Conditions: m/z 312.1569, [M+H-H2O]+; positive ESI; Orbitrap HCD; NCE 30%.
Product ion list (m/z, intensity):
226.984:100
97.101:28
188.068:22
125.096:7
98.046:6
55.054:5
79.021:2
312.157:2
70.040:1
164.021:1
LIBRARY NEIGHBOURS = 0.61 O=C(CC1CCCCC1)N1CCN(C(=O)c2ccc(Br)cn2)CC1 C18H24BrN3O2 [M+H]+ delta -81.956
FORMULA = C17H22F3NO2
SMILES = O=C(CC1CCCCC1)NCC(O)c1ccc(C(F)(F)F)cc1
